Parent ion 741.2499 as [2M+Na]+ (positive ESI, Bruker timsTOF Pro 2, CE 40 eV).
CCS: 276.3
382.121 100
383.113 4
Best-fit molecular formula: C18H21N3O3S.
